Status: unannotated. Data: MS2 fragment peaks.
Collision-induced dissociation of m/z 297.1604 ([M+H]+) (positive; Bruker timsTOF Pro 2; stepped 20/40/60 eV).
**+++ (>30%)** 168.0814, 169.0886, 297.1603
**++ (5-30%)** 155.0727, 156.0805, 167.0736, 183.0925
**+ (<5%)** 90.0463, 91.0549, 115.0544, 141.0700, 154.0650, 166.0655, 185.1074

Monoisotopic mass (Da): 296.1525
Fragment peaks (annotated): 169.0886 C12H11N+; 168.0814 C12H10N+; 167.0736 C12H9N+
Identify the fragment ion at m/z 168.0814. C12H10N+
Precursor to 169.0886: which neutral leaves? C6H10NO2
Which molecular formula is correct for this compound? C18H20N2O2
What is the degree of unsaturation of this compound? 10
Annotated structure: O=C(NCc1ccc(-c2cccnc2)cc1)C1CCOCC1
